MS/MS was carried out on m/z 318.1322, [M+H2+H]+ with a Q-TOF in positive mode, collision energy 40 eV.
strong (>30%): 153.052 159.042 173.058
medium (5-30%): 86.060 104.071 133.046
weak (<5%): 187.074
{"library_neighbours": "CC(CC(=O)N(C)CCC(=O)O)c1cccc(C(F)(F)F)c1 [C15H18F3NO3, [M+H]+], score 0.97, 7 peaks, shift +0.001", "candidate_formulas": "C12H18ClN5O3 (-1.7 ppm), C10H22FN3O3S2 (+1.9 ppm), C15H16F3NO3 (+3.3 ppm), C12H23ClFNO3S (+6.8 ppm), C13H16ClF2N5 (+9.7 ppm); 47 CHNOPSFCl formulas within 10 ppm", "formula": "C15H16F3NO3", "smiles": "CC(CNC(=O)C1CC1c1ccc(C(F)(F)F)cc1)C(=O)O", "name": "2-methyl-3-({2-[4-(trifluoromethyl)phenyl]cyclopropyl}formamido)propanoic acid"}
